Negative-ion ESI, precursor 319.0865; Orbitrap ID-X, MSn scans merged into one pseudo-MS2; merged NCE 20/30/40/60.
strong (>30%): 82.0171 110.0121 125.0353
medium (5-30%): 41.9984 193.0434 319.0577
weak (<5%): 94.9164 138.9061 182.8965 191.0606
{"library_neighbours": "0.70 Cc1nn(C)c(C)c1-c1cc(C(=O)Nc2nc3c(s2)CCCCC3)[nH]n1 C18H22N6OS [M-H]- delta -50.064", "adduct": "[M-H]-", "formula": "C14H16N4O3S", "diagnostic_ions": "41.9984 = cyanate", "rdbe": "9", "groups": "methoxy, urea, pyrrolidine, thiophene", "smiles": "COc1nccnc1OC1CCN(C(=O)Nc2cccs2)C1"}
